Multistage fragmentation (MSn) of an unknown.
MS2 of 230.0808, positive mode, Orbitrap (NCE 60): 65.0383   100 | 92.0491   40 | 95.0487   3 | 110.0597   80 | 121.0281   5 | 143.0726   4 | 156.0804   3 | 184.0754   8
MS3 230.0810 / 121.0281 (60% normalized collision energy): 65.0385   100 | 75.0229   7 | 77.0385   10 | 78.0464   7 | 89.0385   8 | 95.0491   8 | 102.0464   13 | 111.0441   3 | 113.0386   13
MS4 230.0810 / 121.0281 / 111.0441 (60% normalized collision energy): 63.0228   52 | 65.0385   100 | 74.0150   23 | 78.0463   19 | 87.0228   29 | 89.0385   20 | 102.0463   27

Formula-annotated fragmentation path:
C13H12NO3+, minus C6H7NO gives C7H5O2+
Precursor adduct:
[M+H]+
What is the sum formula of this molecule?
C13H11NO3
Give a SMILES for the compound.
Cc1cccnc1Oc1ccc(C(=O)O)cc1
